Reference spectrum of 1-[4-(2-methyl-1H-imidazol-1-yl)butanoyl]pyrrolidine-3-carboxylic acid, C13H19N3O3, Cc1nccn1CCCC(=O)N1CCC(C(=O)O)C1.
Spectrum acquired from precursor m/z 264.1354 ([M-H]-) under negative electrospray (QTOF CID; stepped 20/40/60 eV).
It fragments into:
dominant (> 30 %) | 81.0466 [C4H5N2-], 264.1362 [C13H18N3O3-], 114.0558 [C5H8NO2-]
intermediate (5–30 %) | 220.1455 [C12H18N3O-]
Collision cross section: 164.7
